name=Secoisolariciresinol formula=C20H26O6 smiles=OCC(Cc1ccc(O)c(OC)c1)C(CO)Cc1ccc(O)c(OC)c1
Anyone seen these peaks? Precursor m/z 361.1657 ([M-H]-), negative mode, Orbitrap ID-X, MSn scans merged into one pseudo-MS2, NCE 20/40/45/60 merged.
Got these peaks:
93.0346 19
101.0397 10
119.0503 28
121.0293 31
122.0368 24
129.0346 24
146.0373 10
147.0451 100
161.0605 11
165.0552 42
179.0711 43
361.1655 93
